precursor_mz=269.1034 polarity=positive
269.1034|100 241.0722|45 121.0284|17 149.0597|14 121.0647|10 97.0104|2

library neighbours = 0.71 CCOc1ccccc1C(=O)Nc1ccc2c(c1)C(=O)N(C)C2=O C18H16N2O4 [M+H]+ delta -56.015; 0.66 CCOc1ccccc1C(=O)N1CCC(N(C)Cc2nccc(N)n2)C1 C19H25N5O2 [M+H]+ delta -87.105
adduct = [M+H]+
neutral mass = 268.0960
formula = C14H12N4O2
fragments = 241.0722 C12H9N4O2+; 121.0647 C8H9O+
rdbe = 11
smiles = CCOc1ccccc1-c1nc(-c2ccncn2)no1
instrument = Orbitrap ID-X
collision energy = NCE 20
